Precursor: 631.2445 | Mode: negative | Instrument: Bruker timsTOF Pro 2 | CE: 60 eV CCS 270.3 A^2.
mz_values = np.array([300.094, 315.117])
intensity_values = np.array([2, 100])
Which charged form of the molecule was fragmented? [2M-H]-
Molecular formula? C17H20N2O2S
RDB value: 9
Proposed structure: CCc1cc(C(=O)N2CCC(c3nccs3)CC2)ccc1O
Any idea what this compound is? 2-ethyl-4-[4-(1,3-thiazol-2-yl)piperidine-1-carbonyl]phenol
